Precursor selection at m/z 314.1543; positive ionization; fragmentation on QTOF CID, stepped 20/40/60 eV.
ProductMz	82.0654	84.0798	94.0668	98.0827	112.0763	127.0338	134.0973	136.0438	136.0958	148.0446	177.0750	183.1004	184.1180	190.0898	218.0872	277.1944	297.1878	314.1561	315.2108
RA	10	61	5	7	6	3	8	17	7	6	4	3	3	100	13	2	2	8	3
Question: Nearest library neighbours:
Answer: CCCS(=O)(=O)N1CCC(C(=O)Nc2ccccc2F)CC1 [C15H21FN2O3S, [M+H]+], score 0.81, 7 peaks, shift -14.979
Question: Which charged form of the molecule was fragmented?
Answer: [M+H-CH3OH]+
Question: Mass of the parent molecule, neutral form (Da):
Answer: 345.1722
Question: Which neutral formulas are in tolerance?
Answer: C10H22F3N7O3 (-1.1 ppm), C17H29Cl2N3 (-1.8 ppm), C15H27N3O4S (+2.9 ppm), C11H27N3O9 (-4.3 ppm), C16H28NO5P (+7.9 ppm); 47 CHNOPSFCl formulas within 10 ppm
Question: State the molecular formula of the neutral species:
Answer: C15H27N3O4S
Question: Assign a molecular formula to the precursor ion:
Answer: C14H24N3O3S+
Question: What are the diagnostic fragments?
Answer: 84.0798 = tetrahydropyridinium (piperidine type)
Question: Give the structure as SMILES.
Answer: CCCS(=O)(=O)N1CCC(c2nc(C(C)(CC)OC)no2)CC1
